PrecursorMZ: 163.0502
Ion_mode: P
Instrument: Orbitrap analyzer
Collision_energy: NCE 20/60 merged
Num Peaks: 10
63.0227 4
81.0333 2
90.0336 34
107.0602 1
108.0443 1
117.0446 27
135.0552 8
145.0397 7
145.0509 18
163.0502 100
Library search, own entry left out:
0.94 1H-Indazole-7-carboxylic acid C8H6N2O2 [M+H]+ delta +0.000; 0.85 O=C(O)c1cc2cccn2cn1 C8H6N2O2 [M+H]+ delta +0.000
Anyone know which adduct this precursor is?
[M+H]+
MONOISOTOPIC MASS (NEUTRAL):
162.0429
Which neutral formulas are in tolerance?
C8H6N2O2 (0.0 ppm)
Provide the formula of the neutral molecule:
C8H6N2O2
Fragment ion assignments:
145.0397 C8H5N2O+; 135.0552 C7H7N2O+; 117.0446 C7H5N2+
Which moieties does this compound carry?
carboxylic acid, benzene ring, imidazole
Predicted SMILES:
O=C(O)c1cccc2[nH]cnc12
